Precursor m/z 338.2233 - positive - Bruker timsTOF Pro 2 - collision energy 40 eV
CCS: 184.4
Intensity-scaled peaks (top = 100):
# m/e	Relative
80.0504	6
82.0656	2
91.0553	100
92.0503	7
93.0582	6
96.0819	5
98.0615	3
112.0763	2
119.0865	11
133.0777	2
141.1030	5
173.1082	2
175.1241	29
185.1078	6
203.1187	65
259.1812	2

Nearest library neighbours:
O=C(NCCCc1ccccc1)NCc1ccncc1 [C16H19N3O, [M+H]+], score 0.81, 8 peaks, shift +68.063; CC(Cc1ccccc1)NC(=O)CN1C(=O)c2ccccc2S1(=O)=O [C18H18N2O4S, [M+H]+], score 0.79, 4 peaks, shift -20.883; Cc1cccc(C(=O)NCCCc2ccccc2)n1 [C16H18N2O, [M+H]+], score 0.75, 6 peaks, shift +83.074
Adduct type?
[M+H]+
Candidate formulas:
C21H27N3O (+1.8 ppm), C16H33FNO3P (-6.5 ppm), C17H33ClFNO2 (-7.0 ppm), C14H32N3O4P (+8.8 ppm); 17 CHNOPSFCl formulas within 10 ppm
What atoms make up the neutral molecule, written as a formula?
C21H27N3O
Label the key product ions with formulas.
203.1187 C12H15N2O+, 175.1241 C11H15N2+, 91.0553 C7H7+
Which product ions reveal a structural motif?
91.0553 = benzyl/tropylium
Can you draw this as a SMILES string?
CCC(NC(=O)C1CCN(Cc2ccncc2)CC1)c1ccccc1
